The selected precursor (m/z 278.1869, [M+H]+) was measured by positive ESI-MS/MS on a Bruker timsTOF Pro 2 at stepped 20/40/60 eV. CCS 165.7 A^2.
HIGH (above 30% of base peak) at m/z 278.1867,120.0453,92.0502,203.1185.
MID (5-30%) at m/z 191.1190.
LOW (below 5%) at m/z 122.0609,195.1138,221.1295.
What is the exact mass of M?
277.1790
PRECURSOR_FORMULA:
C15H24N3O2+
Fragment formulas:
203.1185 C12H15N2O+, 191.1190 C11H15N2O+, 122.0609 C7H8NO+, 120.0453 C7H6NO+, 92.0502 C6H6N+
Give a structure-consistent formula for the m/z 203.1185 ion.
C12H15N2O+
Which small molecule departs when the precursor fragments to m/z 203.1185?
C3H9NO
Best-fit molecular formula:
C15H23N3O2
Rings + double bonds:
6
List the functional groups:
amide, primary amine, pyridine, piperidine
Any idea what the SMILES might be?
Cc1ncccc1C(=O)N1CCC(OCCCN)CC1
